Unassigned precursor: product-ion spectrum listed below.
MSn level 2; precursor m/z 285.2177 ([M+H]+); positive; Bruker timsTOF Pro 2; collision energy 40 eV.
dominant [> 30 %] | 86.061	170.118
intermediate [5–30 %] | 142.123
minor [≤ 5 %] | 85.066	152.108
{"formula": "C15H28N2O3", "smiles": "CN(CCN1CCOC(C)(C)C1)C(=O)C1(O)CCCC1"}
